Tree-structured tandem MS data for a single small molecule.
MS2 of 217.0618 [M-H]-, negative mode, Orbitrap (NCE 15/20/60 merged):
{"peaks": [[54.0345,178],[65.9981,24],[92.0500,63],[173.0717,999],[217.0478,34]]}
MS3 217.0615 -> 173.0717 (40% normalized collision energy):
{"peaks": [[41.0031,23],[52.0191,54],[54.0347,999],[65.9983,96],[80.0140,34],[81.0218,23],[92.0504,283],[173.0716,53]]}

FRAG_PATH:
C11H9N2O3- -(CO2)-> C10H9N2O-
Formula: C11H10N2O3
Resolved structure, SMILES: O=C(O)CC1=NN(c2ccccc2)C(=O)C1
